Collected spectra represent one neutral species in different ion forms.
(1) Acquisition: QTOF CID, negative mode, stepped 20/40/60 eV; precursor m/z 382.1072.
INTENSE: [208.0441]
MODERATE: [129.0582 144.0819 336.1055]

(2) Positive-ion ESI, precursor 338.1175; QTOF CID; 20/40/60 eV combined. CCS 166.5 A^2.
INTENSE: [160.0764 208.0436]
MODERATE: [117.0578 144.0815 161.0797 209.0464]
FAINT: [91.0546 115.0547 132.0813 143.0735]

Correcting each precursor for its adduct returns 337.1090 from 382.1072 as [M+HCOO]-, 337.1102 from 338.1175 as [M+H]+.
What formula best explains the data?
C15H19N3O4S
Product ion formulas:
from the [M+HCOO]- precursor, 336.1055 C15H18N3O4S-; 208.0441 C10H10NO2S-; 144.0819 C10H10N-; 129.0582 C9H7N-
Assigned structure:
c1ccc2c(S(=O)(=O)N3CCOCC3C(N)=O)c(C)n(C)c2c1
